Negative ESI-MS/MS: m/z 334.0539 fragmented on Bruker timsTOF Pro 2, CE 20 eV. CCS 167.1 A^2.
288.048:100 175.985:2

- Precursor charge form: [M+HCOO]-
- Neutral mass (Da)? 289.0555
- Suggest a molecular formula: C10H15N3O3S2
- Formula, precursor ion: C11H16N3O5S2-
- Product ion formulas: 288.048 C10H14N3O3S2-
- Proposed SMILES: CC(=O)NC1CN(S(=O)(=O)c2sc(C)nc2C)C1
